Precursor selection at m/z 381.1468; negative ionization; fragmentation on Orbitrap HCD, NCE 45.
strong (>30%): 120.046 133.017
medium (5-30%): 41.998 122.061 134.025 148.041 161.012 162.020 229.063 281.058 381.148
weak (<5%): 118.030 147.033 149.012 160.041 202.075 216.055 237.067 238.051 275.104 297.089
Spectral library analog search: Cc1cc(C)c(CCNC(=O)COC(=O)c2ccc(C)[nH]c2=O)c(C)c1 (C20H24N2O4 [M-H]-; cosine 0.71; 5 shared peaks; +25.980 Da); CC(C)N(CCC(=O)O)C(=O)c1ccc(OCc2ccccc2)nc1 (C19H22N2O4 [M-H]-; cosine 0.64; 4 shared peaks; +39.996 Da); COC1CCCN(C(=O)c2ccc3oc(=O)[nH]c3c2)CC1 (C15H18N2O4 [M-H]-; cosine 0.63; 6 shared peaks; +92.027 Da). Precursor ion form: [M-H]-. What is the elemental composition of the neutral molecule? C21H22N2O5. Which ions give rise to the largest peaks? 229.063 C12H9N2O3-; 133.017 C7H3NO2-; 120.046 C7H6NO-. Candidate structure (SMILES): COc1ccccc1CN(CC1CCCO1)C(=O)c1cccc2[nH]c(=O)oc12.
